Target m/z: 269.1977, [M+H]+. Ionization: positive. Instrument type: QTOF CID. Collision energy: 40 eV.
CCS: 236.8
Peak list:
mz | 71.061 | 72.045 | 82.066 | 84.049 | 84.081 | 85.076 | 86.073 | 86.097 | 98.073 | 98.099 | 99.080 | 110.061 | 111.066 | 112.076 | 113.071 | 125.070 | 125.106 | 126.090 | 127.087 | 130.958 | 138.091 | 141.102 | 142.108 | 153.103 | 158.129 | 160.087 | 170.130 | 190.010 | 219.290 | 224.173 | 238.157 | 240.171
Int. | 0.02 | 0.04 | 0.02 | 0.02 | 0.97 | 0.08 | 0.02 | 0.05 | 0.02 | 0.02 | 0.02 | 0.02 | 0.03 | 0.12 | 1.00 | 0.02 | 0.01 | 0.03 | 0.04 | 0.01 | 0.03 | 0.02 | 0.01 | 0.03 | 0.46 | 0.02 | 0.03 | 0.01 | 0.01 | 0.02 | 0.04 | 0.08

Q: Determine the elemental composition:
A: C13H24N4O2
Q: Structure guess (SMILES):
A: CN(C)C(=O)N1CCN(C(=O)C2CCCNC2)CC1
